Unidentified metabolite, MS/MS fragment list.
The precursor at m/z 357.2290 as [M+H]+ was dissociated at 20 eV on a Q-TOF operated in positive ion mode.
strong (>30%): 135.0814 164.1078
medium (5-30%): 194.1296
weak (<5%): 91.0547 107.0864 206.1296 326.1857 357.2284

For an [M+H]+ ion, the uncharged species has mass 357.2290 - 1.0073 = 356.2217 Da.
Accurate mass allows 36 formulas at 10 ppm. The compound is C20H28N4O2 (+1.4 ppm, 9 rings plus double bonds).
How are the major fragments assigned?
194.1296 C10H16N3O+, loss of C10H13NO
164.1078 C10H14NO+, loss of C10H15N3O
135.0814 C9H11O+, loss of C11H18N4O
Assigned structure c1ccc(OCC)c(CNCC2CCC(=O)N(C)C2c2cnn(C)c2)c1; molecular formula C20H28N4O2.
